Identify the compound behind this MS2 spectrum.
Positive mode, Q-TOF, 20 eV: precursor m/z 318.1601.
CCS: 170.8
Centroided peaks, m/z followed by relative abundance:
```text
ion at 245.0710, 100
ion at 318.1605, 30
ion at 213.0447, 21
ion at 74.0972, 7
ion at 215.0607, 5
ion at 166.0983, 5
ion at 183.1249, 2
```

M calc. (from [M+H]+): 318.1601 - 1.0073 = 317.1528 Da
A 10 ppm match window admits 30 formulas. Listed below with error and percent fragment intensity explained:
C9H24FN5O4S -1.5 ppm, 100%
C12H23N5O3S +2.1 ppm, 100%
C18H24NO2P -5.2 ppm, 100%
C12H23N5O3S or C18H24NO2P? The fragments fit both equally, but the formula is C12H23N5O3S (+2.1 ppm, RDBE 4).
Fragment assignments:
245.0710 C8H13N4O3S+, loss of C4H11N
215.0607 C7H11N4O2S+, loss of C5H13NO
213.0447 C7H9N4O2S+, loss of C5H15NO
166.0983 C8H12N3O+, loss of C4H12N2O2S
74.0972 C4H12N+, loss of C8H12N4O3S
Cleavage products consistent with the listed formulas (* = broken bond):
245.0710 *S(=O)(=O)NC1CCCn2nc(COC)nc21
215.0607 *Cc1nc2n(n1)CCCC2NS(*)(=O)=O
213.0447 *Cc1nc2n(n1)CCCC2NS(*)(=O)=O
166.0983 *C1CCCn2nc(COC)nc21
These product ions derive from COCc1nc2n(n1)CCCC2NS(=O)(=O)N(C)C(C)C, molecular formula C12H23N5O3S.
